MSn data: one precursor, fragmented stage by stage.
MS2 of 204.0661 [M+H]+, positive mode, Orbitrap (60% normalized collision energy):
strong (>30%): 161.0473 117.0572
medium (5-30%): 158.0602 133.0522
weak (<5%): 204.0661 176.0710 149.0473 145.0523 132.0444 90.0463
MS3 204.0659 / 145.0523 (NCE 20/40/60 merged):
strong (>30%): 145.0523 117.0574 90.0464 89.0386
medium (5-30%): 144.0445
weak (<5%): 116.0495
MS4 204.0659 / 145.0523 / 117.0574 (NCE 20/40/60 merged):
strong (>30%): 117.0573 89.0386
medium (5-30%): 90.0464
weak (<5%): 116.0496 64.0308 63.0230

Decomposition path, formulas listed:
C11H10NO3+, minus C2H3O2 gives C9H7NO+, minus CO gives C8H7N+
formula	C11H9NO3
class	Organoheterocyclic compounds > Quinolines and derivatives > Quinoline carboxylic acids
smiles	COc1ccc2nccc(C(=O)O)c2c1
name	Quininic acid
